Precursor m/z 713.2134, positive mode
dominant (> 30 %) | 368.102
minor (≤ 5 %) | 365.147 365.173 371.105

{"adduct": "[2M+Na]+", "neutral_mass": "345.1123", "formula": "C15H18F3N3OS", "fragments": "368.102 C15H18F3N3NaOS+", "instrument": "Bruker timsTOF Pro 2", "collision_energy": "40 eV", "ccs": "237.5"}
